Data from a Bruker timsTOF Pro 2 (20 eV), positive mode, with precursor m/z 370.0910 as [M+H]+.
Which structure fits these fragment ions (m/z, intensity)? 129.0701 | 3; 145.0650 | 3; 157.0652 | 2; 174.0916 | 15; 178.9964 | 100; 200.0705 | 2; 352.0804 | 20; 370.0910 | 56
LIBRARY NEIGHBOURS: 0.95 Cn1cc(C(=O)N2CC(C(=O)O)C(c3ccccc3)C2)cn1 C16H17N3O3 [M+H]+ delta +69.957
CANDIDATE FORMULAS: C20H16FNO3S (+0.6 ppm), C19H19Cl2F2N (-6.9 ppm), C12H23ClF3NO2S2 (+7.2 ppm), C13H17ClN7O2P (-8.8 ppm), C11H20ClN5O5S (-9.9 ppm); 130 CHNOPSFCl formulas within 10 ppm
FORMULA: C20H16FNO3S
SMILES: O=C(O)C1CN(C(=O)c2cc3cc(F)ccc3s2)CC1c1ccccc1
